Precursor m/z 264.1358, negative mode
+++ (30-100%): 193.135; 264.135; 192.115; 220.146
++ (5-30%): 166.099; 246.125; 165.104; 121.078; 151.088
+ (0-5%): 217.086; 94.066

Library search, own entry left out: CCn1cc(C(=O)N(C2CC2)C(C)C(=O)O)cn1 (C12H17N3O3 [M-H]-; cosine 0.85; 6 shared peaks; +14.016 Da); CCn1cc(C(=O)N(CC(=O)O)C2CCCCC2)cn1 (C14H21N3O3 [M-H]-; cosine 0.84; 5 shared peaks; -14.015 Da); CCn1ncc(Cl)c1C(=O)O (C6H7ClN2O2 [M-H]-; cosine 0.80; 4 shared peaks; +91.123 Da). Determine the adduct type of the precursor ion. [M-H]-. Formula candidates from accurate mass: C13H19N3O3 (+1.6 ppm), C8H20ClN7O (+4.9 ppm), C12H24ClNO3 (-5.3 ppm), C13H19F4N (-8.6 ppm); 10 CHNOPSFCl formulas within 10 ppm. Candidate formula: C13H19N3O3. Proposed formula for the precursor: C13H18N3O3-. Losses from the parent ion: CO2 (carbon dioxide) to 220.146. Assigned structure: CCN(C(=O)c1cnn(CC2CC2)c1)C(C)C(=O)O. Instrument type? Bruker timsTOF Pro 2. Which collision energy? 20 eV. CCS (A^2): 165.9.
